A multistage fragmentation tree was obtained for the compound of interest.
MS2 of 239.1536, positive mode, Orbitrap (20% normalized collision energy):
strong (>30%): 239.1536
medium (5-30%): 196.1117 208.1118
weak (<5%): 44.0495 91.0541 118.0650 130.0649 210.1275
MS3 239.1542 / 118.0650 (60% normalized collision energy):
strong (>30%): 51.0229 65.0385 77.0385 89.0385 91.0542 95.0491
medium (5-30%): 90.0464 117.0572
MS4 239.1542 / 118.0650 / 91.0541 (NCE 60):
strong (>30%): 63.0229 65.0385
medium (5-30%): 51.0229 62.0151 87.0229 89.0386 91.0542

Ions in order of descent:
C16H19N2+, minus C8H11N gives C8H8N+, minus CHN gives C7H7+
{"adduct": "[M+H]+", "formula": "C16H18N2", "smiles": "CN1Cc2c(N)cccc2C(c2ccccc2)C1", "name": "Nomifensine"}
